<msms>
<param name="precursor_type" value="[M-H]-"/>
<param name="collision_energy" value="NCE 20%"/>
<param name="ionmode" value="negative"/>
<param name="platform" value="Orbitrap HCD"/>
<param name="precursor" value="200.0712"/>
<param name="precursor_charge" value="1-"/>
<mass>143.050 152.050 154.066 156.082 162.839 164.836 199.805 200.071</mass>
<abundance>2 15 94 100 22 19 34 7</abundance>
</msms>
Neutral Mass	201.0790
Formula	C12H11NO2
Precursor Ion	C12H10NO2-
Smiles	N#CC1(C(=O)O)CCc2ccccc2C1
Name	2-cyano-1,2,3,4-tetrahydronaphthalene-2-carboxylic acid
